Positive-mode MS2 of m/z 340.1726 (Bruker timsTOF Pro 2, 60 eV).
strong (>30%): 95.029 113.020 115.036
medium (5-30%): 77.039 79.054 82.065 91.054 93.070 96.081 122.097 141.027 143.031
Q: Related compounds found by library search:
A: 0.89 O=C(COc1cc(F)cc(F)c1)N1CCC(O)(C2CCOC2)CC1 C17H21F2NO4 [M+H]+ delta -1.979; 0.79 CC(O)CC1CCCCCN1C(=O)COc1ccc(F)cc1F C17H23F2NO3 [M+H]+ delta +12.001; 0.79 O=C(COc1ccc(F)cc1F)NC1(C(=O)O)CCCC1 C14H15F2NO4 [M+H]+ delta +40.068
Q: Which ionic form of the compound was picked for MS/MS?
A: [M+H]+
Q: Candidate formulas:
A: C18H23F2NO3 (+2.1 ppm), C12H24F2N5O2P (+5.2 ppm), C11H20F3N7O2 (+6.7 ppm), C16H22F5NO (+9.3 ppm); 34 CHNOPSFCl formulas within 10 ppm
Q: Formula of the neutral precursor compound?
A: C18H23F2NO3
Q: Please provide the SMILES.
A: O=C(COc1cc(F)cc(F)c1)N1CCC(O)C(C2CCCC2)C1
